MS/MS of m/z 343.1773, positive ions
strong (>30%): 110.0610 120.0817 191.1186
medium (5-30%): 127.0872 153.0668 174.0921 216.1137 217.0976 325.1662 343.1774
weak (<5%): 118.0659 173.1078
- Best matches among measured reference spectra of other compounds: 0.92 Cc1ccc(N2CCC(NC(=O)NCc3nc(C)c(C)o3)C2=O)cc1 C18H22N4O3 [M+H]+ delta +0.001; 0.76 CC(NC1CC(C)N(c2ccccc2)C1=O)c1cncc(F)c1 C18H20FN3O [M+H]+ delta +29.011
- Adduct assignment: [M+H]+
- MolecularFormula: C18H22N4O3
- Which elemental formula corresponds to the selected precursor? C18H23N4O3+
- Assigned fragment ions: 191.1186 C11H15N2O+, 120.0817 C8H10N+, 110.0610 C6H8NO+
- Structure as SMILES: Cc1nc(CNC(=O)NC2CC(C)N(c3ccccc3)C2=O)oc1C
- MS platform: Bruker timsTOF Pro 2
- CE: 20/40/60 eV combined
- CCS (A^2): 177.6
